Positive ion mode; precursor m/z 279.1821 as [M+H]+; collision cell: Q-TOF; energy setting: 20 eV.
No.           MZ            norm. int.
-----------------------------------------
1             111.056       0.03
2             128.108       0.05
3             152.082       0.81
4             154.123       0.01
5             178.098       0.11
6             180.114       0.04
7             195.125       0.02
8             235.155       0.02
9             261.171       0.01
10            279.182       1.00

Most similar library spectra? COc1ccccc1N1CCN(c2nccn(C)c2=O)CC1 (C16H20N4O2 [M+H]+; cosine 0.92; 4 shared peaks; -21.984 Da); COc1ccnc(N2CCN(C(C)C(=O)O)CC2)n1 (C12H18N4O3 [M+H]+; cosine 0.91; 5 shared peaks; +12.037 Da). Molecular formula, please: C14H22N4O2. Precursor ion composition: C14H23N4O2+. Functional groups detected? alcohol, methoxy, tertiary amine, piperazine, pyrimidine. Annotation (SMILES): COc1cc(N2CCN(C3CCCC3O)CC2)ncn1. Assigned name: 2-[4-(6-methoxypyrimidin-4-yl)piperazin-1-yl]cyclopentan-1-ol.
